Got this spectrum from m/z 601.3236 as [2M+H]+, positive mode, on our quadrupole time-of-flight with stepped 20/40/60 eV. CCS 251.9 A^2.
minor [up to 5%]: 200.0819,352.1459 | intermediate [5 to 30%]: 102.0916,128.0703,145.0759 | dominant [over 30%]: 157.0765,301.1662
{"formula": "C16H20N4O2", "precursor_ion": "C32H41N8O4+", "fragments": "301.1662 C16H21N4O2+, 157.0765 C10H9N2+, 145.0759 C9H9N2+", "name": "2-methyl-N-{[4-(1H-pyrazol-5-yl)phenyl]methyl}morpholine-4-carboxamide", "smiles": "CC1CN(C(=O)NCc2ccc(-c3ccn[nH]3)cc2)CCO1"}
